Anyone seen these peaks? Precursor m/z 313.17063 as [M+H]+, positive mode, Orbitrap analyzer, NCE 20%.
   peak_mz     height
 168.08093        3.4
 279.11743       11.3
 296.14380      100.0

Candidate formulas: C9H19F3N8O (-0.1 ppm), C22H20N2 (+2.3 ppm), C15H30Cl2O2 (+3.4 ppm); 14 CHNOPSFCl formulas within 5 ppm. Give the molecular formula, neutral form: C22H20N2. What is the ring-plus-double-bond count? 14. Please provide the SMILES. NC(c1cccc2ccccc12)C(N)c1cccc2ccccc12.
